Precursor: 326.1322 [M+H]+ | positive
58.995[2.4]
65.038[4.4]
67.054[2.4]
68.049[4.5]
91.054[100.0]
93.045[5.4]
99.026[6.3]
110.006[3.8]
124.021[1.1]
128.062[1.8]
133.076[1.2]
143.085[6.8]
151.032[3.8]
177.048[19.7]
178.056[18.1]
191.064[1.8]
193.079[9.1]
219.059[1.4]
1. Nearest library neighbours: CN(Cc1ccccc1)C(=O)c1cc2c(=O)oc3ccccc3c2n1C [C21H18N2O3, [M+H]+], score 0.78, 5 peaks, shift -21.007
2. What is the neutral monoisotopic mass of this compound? 325.1249
3. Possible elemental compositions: C18H19N3OS (+0.1 ppm), C10H20F5N3OS (+0.6 ppm), C13H22F2NO4P (-1.6 ppm), C14H22ClF2NO3 (-2.2 ppm), C7H19ClF3N7O2 (+2.6 ppm); 23 CHNOPSFCl formulas within 5 ppm
4. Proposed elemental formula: C18H19N3OS
5. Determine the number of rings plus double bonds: 11
6. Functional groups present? amide; benzene ring; thiazole
7. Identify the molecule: N-BENZYL-4-(PROPAN-2-YL)-2-(1H-PYRROL-1-YL)-1,3-THIAZOLE-5-CARBOXAMIDE
8. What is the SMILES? CC(C)c1nc(-n2cccc2)sc1C(=O)NCc1ccccc1
9. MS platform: Orbitrap ID-X
10. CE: NCE 60%
